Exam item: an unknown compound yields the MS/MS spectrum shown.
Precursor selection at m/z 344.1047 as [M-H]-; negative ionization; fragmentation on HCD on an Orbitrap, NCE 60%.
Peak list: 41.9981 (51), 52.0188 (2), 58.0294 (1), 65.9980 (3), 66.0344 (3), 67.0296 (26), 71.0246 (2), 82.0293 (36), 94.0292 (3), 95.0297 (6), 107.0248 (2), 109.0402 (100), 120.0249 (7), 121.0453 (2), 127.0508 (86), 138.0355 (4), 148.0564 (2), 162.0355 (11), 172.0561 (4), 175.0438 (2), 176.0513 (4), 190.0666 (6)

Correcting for [M-H]-, the parent compound comes out at 344.1047 + 1.0073 = 345.1120 Da.
Within 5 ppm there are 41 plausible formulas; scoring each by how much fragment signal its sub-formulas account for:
C12H17ClFN7O2 +1.0 ppm, 100%
C17H16FN3O4 -1.5 ppm, 100%
C11H17FN7O3P +1.5 ppm, 100%
C10H13F2N9O3 +3.0 ppm, 100%
C14H17F2N3O5 -4.8 ppm, 100%
Explained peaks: C17H16FN3O4 ties C10H13F2N9O3. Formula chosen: C17H16FN3O4 (-1.5 ppm, RDBE 11).
Identify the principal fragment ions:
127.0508 C5H7N2O2-, loss of C12H8FNO2
109.0402 C5H5N2O-, loss of C12H10FNO3
82.0293 C4H4NO-, loss of C13H11FN2O3
67.0296 C3H3N2-, loss of C14H12FNO4
41.9981 CNO-, loss of C16H15FN2O3; cyanate
Fragment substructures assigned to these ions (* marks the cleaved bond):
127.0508 *NC1CCC(=O)NC1=O
82.0293 *Cc1ncc(*)o1
Answer: C17H16FN3O4, O=C1CCC(NC(=O)CCc2ncc(-c3ccc(F)cc3)o2)C(=O)N1
